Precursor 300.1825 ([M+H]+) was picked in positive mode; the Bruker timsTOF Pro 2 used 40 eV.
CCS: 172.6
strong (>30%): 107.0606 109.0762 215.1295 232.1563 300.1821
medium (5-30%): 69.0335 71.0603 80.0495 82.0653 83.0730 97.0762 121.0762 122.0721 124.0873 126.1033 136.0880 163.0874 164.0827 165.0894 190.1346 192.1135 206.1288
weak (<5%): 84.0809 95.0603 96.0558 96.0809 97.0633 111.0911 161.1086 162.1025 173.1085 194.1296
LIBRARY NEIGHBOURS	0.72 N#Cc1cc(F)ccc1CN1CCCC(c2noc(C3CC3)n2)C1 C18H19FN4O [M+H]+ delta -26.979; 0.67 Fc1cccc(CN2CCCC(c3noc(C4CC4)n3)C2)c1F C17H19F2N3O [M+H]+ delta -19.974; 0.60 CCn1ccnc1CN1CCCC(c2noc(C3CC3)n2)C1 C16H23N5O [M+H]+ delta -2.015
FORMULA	C16H21N5O
PRECURSOR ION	C16H22N5O+
FRAGMENTS	232.1563 C12H18N5+; 206.1288 C11H16N3O+; 190.1346 C11H16N3+; 124.0873 C6H10N3+; 122.0721 C6H8N3+; 109.0762 C6H9N2+; 107.0606 C6H7N2+; 80.0495 C5H6N+
RDBE	9
SMILES	Cc1cnc(CN2CCCC(c3noc(C4CC4)n3)C2)cn1
